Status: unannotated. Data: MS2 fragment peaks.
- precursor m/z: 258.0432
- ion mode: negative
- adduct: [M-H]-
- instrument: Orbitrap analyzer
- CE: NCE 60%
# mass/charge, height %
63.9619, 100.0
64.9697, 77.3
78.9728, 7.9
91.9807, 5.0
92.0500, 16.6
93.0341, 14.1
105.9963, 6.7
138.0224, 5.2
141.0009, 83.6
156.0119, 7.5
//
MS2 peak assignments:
156.0119 C6H6NO2S-, 141.0009 C6H5O2S-, 138.0224 C3H8NO3S-, 105.9963 C2H4NO2S-, 93.0341 C6H5O-, 78.9728 HNO2S-, 64.9697 HO2S-, 63.9619 O2S-
What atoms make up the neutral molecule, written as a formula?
C10H13NO5S
Sum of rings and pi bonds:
5
Structure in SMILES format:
COCCNS(=O)(=O)c1ccccc1C(=O)O
